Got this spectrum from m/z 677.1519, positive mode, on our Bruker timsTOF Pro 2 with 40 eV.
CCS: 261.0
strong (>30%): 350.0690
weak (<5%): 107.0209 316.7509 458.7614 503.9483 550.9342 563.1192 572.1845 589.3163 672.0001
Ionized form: [2M+Na]+
Assigned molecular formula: C14H18ClN3O2S
Can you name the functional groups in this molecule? sulfonamide; pyridine; pyrrolidine; aryl chloride
Which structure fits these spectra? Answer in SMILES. O=S(=O)(c1cnc(N2CC=CCC2)c(Cl)c1)N1CCCC1
